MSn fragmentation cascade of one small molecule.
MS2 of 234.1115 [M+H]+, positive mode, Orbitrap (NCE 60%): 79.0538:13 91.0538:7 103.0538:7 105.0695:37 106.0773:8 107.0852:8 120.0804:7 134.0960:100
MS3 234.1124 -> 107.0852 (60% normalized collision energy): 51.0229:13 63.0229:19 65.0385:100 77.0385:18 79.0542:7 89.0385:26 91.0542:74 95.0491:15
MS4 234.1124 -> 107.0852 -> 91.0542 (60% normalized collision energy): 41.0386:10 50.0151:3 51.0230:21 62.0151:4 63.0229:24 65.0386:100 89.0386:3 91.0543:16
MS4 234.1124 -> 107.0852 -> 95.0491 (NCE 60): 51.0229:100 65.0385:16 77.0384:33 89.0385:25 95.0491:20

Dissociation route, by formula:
C13H16NO3+ -(C5H5NO3)-> C8H11+ -(CH4)-> C7H7+
Question: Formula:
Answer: C13H15NO3
Question: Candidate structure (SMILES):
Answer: Cc1cccc(N2CC(C(=O)O)CC2=O)c1C
